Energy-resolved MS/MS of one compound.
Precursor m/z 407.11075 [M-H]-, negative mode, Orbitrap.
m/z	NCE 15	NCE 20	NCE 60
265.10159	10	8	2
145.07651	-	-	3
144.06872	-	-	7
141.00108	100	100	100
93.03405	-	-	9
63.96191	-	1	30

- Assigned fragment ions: 141.00108 C6H5O2S-; 63.96191 O2S-
- Molecular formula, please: C19H24N2O4S2
- Report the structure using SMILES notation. O=S(=O)(c1ccccc1)N1CCCc2cc(NS(=O)(=O)CC(C)C)ccc21
